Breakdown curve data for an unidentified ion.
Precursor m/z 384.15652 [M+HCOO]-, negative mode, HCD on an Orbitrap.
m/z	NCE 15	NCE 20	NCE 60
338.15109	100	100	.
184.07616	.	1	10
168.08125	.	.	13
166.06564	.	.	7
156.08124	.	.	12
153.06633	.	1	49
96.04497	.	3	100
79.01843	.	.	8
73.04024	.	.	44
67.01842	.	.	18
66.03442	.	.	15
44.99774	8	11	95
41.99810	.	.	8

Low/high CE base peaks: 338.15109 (C19H20N3O3-) / 96.04497 (C5H6NO-).
FRAGMENTS: 338.15109 C19H20N3O3-; 168.08125 C12H10N-; 156.08124 C11H10N-; 153.06633 C7H9N2O2-; 96.04497 C5H6NO-; 73.04024 C2H5N2O-; 67.01842 C4H3O-; 66.03442 C4H4N-
FORMULA: C19H21N3O3
NAME: N-({[(furan-2-yl)methyl]carbamoyl}methyl)-4-(1H-indol-3-yl)butanamide
SMILES: O=C(CNC(=O)CCCc1c[nH]c2ccccc12)NCc1ccco1
